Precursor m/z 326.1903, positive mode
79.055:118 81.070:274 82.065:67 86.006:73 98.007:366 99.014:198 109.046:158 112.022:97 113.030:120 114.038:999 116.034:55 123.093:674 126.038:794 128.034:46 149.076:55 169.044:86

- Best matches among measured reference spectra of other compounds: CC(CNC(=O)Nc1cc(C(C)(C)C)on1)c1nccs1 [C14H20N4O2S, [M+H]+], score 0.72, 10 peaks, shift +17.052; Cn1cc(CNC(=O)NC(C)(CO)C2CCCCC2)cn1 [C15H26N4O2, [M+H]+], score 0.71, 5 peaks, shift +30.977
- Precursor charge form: [M+H]+
- Which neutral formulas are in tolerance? C16H27N3O2S (+1.9 ppm), C14H32NO3PS (-3.2 ppm), C11H25F2N7S (-9.2 ppm); 26 CHNOPSFCl formulas within 10 ppm
- Formula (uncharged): C16H27N3O2S
- Exercise: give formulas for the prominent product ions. 126.038 C6H8NS+, 123.093 C7H11N2+, 114.038 C5H8NS+
- What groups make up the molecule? urea; thiazole
- Any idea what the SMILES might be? CC(C)OC1CCC(NC(=O)NCC(C)c2nccs2)CC1
- Name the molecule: 1-[4-(propan-2-yloxy)cyclohexyl]-3-[2-(1,3-thiazol-2-yl)propyl]urea
- Instrument: Bruker timsTOF Pro 2
- Energy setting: 60 eV
- CCS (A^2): 185.2
